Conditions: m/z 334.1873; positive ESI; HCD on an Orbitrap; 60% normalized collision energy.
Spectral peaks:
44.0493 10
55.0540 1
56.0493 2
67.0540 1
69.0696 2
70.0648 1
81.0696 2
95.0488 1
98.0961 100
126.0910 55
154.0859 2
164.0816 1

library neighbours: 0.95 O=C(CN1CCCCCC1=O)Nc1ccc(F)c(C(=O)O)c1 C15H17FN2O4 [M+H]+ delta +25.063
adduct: [M+H]+
neutral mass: 333.1801
formula: C16H23N5O3
fragments: 126.0910 C7H12NO+; 98.0961 C6H12N+; 44.0493 C2H6N+
smiles: O=C(CN1CCCCCC1=O)NC1CCN(c2ncc[nH]c2=O)C1
